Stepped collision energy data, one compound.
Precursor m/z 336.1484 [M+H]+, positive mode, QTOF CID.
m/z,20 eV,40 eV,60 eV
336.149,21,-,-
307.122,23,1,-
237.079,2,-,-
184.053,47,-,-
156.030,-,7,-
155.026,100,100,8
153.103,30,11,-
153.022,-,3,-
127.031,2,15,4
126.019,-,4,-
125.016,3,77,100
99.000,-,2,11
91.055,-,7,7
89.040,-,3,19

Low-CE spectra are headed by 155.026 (C8H8ClO+); high-CE spectra are headed by 125.016 (C7H6Cl+).
FRAGMENTS: 307.122 C16H20ClN2O2+, 184.053 C9H11ClNO+, 155.026 C8H8ClO+, 153.103 C8H13N2O+, 127.031 C7H8Cl+, 125.016 C7H6Cl+, 99.000 C5H4Cl+, 89.040 C7H5+
FORMULA: C17H22ClN3O2
SMILES: COc1cccc(Cl)c1CNCC1CCOC1c1ccnn1C
NAME: [(2-chloro-6-methoxyphenyl)methyl]({[(2R,3S)-2-(1-methyl-1H-pyrazol-5-yl)oxolan-3-yl]methyl})amine
